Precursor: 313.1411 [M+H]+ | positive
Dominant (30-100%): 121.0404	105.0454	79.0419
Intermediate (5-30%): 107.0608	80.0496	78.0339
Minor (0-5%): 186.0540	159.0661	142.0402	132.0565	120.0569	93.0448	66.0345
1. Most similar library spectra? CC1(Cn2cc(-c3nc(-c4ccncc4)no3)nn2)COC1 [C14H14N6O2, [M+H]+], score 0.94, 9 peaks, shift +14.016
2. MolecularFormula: C15H16N6O2
3. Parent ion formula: C15H17N6O2+
4. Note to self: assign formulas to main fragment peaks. 121.0404 C6H5N2O+; 105.0454 C6H5N2+; 79.0419 C5H5N+
5. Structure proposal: CCC1(Cn2cc(-c3nc(-c4ccncc4)no3)nn2)COC1
6. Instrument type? Bruker timsTOF Pro 2
7. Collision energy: 60 eV
8. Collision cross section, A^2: 187.2
